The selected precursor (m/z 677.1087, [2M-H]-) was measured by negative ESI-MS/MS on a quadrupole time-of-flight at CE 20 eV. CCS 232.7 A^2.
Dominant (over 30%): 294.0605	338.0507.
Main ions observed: 338.0507 C15H13FNO5S-; 294.0605 C14H13FNO3S-. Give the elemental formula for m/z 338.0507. C15H13FNO5S-. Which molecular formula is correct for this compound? C15H14FNO5S. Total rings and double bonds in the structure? 9. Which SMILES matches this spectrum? c1ccc(CNS(=O)(=O)c2ccc(F)c(C(=O)O)c2)c(OC)c1.
